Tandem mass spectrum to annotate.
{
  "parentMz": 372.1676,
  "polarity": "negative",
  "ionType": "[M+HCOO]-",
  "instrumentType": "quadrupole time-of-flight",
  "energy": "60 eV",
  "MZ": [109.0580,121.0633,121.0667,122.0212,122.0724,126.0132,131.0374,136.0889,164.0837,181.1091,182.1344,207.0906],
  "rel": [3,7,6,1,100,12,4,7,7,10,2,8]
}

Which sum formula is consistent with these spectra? C17H21N5O2
Which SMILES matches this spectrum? COc1ccc(C#N)cc1CN1CCCC(O)(Cn2ccnn2)C1
